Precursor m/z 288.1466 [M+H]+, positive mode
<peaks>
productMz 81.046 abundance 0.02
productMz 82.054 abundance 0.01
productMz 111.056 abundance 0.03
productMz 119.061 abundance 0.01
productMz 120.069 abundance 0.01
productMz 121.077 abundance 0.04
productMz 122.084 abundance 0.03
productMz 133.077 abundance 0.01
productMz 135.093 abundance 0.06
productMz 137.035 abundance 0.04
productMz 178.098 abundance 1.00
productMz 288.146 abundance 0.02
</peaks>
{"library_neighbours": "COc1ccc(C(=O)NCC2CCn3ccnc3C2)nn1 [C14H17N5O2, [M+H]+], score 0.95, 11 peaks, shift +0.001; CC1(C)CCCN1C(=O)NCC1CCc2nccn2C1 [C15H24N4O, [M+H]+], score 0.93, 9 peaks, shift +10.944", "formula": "C14H17N5O2", "smiles": "COc1ccc(C(=O)NCC2CCc3nccn3C2)nn1", "instrument": "Bruker timsTOF Pro 2", "collision_energy": "40 eV"}
